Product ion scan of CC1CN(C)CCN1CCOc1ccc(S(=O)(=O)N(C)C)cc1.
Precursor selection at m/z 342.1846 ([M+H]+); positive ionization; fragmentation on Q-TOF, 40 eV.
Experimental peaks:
above 30% of base peak: 342.1850 [C16H28N3O3S+], 271.1117 [C12H19N2O3S+], 226.0533 [C10H12NO3S+], 141.1392 [C8H17N2+], 127.1230 [C7H15N2+], 98.0969 [C6H12N+], 72.0812 [C4H10N+], 70.0656 [C4H8N+].
